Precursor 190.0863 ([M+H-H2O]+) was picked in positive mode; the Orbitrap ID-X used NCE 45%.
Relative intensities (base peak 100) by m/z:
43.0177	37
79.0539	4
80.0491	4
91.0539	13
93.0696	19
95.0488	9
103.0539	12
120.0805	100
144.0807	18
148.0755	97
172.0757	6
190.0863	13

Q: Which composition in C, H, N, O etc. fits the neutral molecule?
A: C11H13NO3
Q: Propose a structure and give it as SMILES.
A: CC(=O)Nc1c(C)cc(C)cc1C(=O)O
